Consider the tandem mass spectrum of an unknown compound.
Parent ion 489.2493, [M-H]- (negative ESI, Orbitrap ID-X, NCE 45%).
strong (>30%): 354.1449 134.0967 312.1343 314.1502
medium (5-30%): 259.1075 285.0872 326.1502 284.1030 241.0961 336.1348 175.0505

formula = C28H34N4O4
smiles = CC(C)c1ccc(NC(=O)CN2C(=O)C3CCCCN3c3ccc(C(=O)N4CCOCC4)cc32)cc1
